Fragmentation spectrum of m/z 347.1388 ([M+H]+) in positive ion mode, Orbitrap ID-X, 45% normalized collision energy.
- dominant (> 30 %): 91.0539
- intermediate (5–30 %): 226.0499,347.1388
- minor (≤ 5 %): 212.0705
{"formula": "C21H18N2O3", "fragments": "226.0499 C13H8NO3+; 91.0539 C7H7+", "name": "N-BENZYL-N,1-DIMETHYL-4-OXO-1H,4H-CHROMENO[4,3-B]PYRROLE-2-CARBOXAMIDE", "smiles": "CN(Cc1ccccc1)C(=O)c1cc2c(=O)oc3ccccc3c2n1C"}
